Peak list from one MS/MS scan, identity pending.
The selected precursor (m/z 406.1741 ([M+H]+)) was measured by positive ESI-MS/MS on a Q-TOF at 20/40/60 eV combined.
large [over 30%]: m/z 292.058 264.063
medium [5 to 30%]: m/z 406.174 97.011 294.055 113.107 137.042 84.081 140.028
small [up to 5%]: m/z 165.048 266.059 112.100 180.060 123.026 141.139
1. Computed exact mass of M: 405.1657
2. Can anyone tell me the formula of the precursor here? C19H28N5OS2+
3. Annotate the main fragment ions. 292.058 C13H14N3OS2+, 264.063 C12H14N3S2+, 113.107 C6H13N2+, 97.011 C5H5S+, 84.081 C5H10N+
4. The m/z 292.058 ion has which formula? C13H14N3OS2+
5. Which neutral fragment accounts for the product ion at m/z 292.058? C6H14N2
6. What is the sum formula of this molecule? C19H27N5OS2
7. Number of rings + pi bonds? 9
8. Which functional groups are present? amide, tertiary amine, thioether, piperazine, thiophene
9. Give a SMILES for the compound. CCN1CCN(C(=O)C(C)Sc2nnc(Cc3cccs3)n2C2CC2)CC1
